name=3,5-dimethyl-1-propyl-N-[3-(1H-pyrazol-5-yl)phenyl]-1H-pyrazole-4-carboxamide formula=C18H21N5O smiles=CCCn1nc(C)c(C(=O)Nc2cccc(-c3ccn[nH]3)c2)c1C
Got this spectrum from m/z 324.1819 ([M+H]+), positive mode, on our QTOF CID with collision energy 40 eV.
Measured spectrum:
strong (>30%): 123.056 165.103
medium (5-30%): 97.077
weak (<5%): 139.124 160.087
CCS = 175.8
